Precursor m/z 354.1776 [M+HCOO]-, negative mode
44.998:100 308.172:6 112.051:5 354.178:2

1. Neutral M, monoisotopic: 309.1801
2. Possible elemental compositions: C9H24ClN9O (+0.5 ppm), C14H31NO2S2 (-0.7 ppm), C14H23N5O3 (-2.2 ppm); 6 CHNOPSFCl formulas within 5 ppm
3. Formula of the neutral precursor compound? C14H23N5O3
4. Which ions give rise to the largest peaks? 308.172 C14H22N5O3-; 112.051 C4H6N3O-
5. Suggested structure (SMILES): COCc1cn(C2CCN(C(=O)NC3CCOCC3)C2)nn1
6. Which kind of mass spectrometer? Orbitrap ID-X
7. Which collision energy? stepped or merged NCE 15/20/60
